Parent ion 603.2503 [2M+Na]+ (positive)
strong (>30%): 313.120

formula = C12H22N2O4S
precursor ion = C24H44N4NaO8S2+
rdbe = 3
instrument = Bruker timsTOF Pro 2
collision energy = 20 eV
ccs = 236.7
